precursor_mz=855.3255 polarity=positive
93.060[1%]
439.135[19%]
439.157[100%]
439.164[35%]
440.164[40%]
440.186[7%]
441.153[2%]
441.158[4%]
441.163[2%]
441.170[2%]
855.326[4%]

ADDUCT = [2M+Na]+
FORMULA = C24H24N4OS
FRAGMENTS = 439.157 C24H24N4NaOS+
SMILES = CSc1ccc(CN(C)C(=O)c2cc(-c3ccccc3)nc3c2c(C)nn3C)cc1
INSTRUMENT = Bruker timsTOF Pro 2
COLLISION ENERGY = 20 eV
CCS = 288.2
